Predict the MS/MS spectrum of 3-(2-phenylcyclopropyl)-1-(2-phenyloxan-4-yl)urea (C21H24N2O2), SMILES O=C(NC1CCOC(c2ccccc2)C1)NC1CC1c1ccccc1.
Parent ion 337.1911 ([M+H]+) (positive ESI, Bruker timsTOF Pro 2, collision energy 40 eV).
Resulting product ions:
n;M/Z;Rel. Int.
1;74.060;5
2;91.054;16
3;115.054;17
4;117.070;100
5;127.054;5
6;128.062;31
7;134.097;17
8;143.086;28
